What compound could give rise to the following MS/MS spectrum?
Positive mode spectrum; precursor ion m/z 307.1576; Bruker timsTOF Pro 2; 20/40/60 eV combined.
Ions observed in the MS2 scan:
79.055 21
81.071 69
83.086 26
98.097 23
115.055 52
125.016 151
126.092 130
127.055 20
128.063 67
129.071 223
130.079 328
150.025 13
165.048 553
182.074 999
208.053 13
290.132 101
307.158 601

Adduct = [M+H]+
Formula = C17H23ClN2O
Smiles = NC1CCCC(C(=O)N2CCCC2c2ccccc2Cl)C1
